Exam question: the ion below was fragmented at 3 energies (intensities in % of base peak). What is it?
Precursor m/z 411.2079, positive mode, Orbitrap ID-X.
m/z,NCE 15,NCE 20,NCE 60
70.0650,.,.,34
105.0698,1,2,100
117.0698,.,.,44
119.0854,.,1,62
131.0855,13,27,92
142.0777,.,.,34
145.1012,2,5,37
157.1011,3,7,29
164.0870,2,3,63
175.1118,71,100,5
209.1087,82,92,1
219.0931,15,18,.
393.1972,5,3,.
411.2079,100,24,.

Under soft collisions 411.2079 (C24H28FN2O3+) leads; under hard collisions 105.0698 (C8H9+) leads.
ADDUCT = [M+H]+
FRAGMENTS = 219.0931 C12H12FN2O+, 209.1087 C11H14FN2O+, 175.1118 C12H15O+, 164.0870 C10H11FN+, 157.1011 C12H13+, 145.1012 C11H13+, 142.0777 C11H10+, 131.0855 C10H11+
FORMULA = C24H27FN2O3
SMILES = Cc1ccccc1C1(C(=O)NC2CCCN(c3ccccc3F)C2=O)CCOCC1
